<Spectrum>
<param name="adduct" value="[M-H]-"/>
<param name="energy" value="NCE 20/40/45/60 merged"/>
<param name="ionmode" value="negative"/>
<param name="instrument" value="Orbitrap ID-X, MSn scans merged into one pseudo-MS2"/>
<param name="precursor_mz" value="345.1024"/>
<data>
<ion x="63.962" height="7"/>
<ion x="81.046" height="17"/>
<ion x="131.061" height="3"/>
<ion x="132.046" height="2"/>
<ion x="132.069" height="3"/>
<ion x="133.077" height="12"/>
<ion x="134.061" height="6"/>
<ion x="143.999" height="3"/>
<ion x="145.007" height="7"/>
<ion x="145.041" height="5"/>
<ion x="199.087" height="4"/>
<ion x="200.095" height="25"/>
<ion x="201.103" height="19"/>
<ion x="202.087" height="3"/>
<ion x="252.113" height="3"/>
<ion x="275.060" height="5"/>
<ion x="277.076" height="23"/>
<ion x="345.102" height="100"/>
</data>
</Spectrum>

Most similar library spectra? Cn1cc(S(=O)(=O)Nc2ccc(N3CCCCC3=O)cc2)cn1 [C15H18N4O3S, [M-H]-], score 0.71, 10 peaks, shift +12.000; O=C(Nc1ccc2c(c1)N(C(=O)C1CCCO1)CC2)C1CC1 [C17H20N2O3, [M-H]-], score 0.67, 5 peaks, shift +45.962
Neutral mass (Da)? 346.1100
Identify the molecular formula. C16H18N4O3S
What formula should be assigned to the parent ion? C16H17N4O3S-
Output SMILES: N1(C(=O)C2CC2)CCc2ccc(NS(=O)(=O)c3cnn(C)c3)cc21
